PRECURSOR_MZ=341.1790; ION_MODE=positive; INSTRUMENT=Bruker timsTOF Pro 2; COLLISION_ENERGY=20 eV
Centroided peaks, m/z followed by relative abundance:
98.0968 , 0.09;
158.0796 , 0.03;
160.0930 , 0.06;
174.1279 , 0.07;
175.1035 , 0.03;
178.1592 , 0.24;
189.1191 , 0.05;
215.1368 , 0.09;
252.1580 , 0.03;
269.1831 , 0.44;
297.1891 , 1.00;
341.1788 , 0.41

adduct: [M+H]+
formula: C16H22F2N4O2
name: 1-{1-[(cyclohex-3-en-1-yl)methyl]piperidin-4-yl}-5-(difluoromethyl)-1H-1,2,3-triazole-4-carboxylic acid
smiles: n1(C2CCN(CC3CC=CCC3)CC2)nnc(C(=O)O)c1C(F)F
